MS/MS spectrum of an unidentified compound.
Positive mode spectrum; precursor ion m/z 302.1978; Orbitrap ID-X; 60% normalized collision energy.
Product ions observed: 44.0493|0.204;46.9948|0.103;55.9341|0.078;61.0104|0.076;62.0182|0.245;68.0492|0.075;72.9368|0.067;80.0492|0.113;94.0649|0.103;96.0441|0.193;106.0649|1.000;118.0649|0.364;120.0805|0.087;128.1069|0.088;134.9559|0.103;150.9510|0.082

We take [M+H]+, so the intact neutral weighs 302.1978 - 1.0073 = 301.1905 Da.
Candidates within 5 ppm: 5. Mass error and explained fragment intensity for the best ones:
C16H23N5O +0.9 ppm, 75%
C13H24FN5O2 -2.9 ppm, 62%
C14H28N3O2P -4.6 ppm, 62%
Chosen: C16H23N5O. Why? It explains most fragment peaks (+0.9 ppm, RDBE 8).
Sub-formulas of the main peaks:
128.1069 C7H14NO+, loss of C9H10N4
106.0649 C7H8N+, loss of C9H16N4O
96.0441 C5H6NO+, loss of C11H18N4
94.0649 C6H8N+, loss of C10H16N4O
80.0492 C5H6N+, loss of C11H18N4O
68.0492 C4H6N+, loss of C12H18N4O
44.0493 C2H6N+, loss of C14H18N4O
Conclusion: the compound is COC1CCN(Cc2cn(CCc3ccccn3)nn2)CC1, formula C16H23N5O.
